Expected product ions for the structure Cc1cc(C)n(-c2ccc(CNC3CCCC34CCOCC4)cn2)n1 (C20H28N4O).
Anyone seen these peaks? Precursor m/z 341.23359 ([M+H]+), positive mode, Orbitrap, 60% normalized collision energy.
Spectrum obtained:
strong (>30%): 124.07548 [C7H10NO+] 135.09149 [C8H11N2+] 143.07283 [C10H9N+] 186.10265 [C11H12N3+] 206.16540
medium (5-30%): 79.05395 [C6H7+] 80.04929 [C5H6N+] 91.05389 [C7H7+] 94.06506 [C6H8N+] 98.09615 [C6H12N+] 108.05540 118.06483 [C8H8N+] 142.06516 [C10H8N+] 145.07585 [C9H9N2+] 149.10738 [C9H13N2+] 157.08862 [C11H11N+] 159.09155 [C10H11N2+] 169.07605 [C11H9N2+] 171.07910 [C10H9N3+] 204.11333
